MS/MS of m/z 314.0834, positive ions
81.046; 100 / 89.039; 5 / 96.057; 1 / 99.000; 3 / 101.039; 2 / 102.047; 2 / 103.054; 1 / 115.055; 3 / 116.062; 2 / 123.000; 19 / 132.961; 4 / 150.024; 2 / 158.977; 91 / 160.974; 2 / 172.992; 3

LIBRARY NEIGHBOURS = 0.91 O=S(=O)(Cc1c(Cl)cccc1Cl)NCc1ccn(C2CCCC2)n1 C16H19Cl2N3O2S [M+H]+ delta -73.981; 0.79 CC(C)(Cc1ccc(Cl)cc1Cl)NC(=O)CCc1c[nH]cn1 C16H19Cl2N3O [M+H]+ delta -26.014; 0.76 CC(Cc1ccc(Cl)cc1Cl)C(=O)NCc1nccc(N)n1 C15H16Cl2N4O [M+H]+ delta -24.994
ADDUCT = [M+H]+
NEUTRAL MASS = 313.0749
CANDIDATE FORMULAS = C17H12FNO4 (+3.5 ppm), C14H17Cl2N3O (+4.0 ppm), C7H11ClF3N9 (-5.4 ppm), C11H21Cl2N3OS (-6.8 ppm); 56 CHNOPSFCl formulas within 10 ppm
FORMULA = C14H17Cl2N3O
RDBE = 7
SMILES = COCCC(NCc1cc[nH]n1)c1ccc(Cl)c(Cl)c1
INSTRUMENT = Bruker timsTOF Pro 2
COLLISION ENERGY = 60 eV
